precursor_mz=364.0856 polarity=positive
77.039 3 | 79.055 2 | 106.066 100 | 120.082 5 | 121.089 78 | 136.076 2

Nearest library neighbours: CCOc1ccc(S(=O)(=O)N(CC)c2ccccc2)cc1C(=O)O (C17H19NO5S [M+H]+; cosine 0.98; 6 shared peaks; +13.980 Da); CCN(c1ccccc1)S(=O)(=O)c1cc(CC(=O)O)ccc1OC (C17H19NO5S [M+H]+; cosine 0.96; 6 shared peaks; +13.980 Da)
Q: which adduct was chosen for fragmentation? [M+H]+
Empirical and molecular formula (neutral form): C17H17NO6S
Note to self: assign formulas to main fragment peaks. 121.089 C8H11N+; 120.082 C8H10N+; 106.066 C7H8N+; 77.039 C6H5+
What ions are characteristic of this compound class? 77.039 = phenyl
Structure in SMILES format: CCN(c1ccccc1)S(=O)(=O)c1cc2c(c(C(=O)O)c1)OCCO2
MS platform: Bruker timsTOF Pro 2
Which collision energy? 20/40/60 eV combined
Collision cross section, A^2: 175.3
